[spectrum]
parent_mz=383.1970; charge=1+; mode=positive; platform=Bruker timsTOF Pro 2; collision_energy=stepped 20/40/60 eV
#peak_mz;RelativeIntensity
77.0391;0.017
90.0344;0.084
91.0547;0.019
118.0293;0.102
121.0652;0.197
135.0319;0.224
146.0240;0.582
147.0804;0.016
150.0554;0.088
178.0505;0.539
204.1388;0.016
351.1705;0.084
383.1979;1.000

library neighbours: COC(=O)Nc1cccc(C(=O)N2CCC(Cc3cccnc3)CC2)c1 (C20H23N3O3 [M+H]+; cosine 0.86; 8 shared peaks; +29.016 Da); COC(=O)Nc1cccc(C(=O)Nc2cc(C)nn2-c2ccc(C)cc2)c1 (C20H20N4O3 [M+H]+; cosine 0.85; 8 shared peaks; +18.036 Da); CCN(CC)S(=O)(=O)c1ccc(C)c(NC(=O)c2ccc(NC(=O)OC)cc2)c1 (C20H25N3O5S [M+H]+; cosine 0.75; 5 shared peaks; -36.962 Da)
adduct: [M+H]+
candidate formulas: C14H28ClFN6O3 (+0.5 ppm), C15H26N8O2S (-0.6 ppm), C22H26N2O4 (+1.2 ppm), C11H26N8O7 (-7.1 ppm); 73 CHNOPSFCl formulas within 10 ppm
formula: C22H26N2O4
fragments: 178.0505 C9H8NO3+; 146.0240 C8H4NO2+; 135.0319 C7H5NO2+; 121.0652 C8H9O+; 118.0293 C7H4NO+
diagnostic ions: 121.0652 = methoxybenzyl
groups: amide; methoxy; carbamate; benzene ring; piperidine
smiles: COC(=O)Nc1cccc(C(=O)N2CCC(Cc3ccc(OC)cc3)CC2)c1
